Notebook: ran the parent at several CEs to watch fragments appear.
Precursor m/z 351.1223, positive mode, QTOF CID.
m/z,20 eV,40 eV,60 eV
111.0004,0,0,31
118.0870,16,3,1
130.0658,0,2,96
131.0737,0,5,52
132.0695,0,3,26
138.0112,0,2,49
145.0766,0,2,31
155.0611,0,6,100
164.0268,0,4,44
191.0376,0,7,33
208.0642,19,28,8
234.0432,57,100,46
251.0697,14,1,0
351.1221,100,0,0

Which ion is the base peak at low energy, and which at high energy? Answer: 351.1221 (C16H20ClN4O3+) and 155.0611 (C10H7N2+), respectively.
{"adduct": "[M+H]+", "fragments": "251.0697 C11H12ClN4O+, 234.0432 C11H9ClN3O+, 208.0642 C10H11ClN3+, 191.0376 C10H8ClN2+, 155.0611 C10H7N2+, 118.0870 C5H12NO2+, 111.0004 C6H4Cl+", "formula": "C16H19ClN4O3", "smiles": "Cc1cn(-c2ccccc2Cl)nc1NC(=O)NC1(CO)CCOC1"}
